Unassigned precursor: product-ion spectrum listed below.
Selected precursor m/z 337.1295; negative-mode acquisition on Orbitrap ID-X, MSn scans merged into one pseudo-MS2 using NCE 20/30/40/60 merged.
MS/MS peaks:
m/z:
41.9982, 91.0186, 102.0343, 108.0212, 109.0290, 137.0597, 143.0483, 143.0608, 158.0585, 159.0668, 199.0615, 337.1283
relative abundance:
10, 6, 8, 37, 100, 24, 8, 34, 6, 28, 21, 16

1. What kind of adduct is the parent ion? [M-H]-
2. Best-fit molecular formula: C18H18N4O3
3. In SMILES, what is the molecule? C1(=NNC(=O)COc2ccccc2OCC)N=C(N)c2ccccc21
